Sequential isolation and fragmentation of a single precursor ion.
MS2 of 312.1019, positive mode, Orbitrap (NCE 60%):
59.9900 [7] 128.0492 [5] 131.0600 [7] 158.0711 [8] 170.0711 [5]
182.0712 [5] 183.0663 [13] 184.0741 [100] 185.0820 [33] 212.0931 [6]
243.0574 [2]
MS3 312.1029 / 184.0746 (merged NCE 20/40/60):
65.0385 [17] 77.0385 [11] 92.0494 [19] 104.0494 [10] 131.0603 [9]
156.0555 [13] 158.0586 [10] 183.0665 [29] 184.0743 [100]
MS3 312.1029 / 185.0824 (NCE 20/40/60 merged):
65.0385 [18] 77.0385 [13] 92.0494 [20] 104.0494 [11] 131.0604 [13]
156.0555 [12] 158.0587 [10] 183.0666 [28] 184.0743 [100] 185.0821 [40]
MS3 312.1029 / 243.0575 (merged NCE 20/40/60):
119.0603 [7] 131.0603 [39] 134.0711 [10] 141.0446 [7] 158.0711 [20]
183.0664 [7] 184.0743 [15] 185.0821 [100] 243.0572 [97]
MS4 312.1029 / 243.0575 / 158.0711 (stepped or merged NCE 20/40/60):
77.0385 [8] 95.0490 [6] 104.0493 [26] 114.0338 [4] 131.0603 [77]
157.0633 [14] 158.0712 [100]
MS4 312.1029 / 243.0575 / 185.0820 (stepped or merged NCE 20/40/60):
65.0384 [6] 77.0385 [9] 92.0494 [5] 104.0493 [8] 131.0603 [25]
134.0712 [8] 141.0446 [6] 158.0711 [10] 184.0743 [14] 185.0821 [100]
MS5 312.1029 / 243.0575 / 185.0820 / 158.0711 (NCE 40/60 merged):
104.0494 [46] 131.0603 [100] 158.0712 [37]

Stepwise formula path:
C14H14N7S+, minus C3H5N2 gives C11H9N5S+, minus C2HN2S gives C9H8N3+
What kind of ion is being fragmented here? [M+H]+
Write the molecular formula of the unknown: C14H13N7S
Compound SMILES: CC1=Nn2c(nnc2-c2cnn(-c3ccccc3)c2N)SC1
